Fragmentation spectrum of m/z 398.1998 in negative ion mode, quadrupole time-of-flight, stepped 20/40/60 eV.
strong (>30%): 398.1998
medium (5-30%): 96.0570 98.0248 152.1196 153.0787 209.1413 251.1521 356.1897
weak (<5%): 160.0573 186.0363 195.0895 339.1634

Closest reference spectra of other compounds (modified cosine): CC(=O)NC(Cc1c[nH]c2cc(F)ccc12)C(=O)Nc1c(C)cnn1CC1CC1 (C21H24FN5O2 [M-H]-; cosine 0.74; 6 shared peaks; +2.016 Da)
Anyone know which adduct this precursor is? [M-H]-
Mass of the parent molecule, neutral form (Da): 399.2071
Neutral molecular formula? C21H26FN5O2
What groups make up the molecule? amide; benzene ring; indole; pyrazole; aryl fluoride
Any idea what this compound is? N-(1-tert-butyl-3-methyl-1H-pyrazol-5-yl)-2-acetamido-3-(6-fluoro-1H-indol-3-yl)propanamide
Structure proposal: CC(=O)NC(Cc1c[nH]c2cc(F)ccc12)C(=O)Nc1cc(C)nn1C(C)(C)C
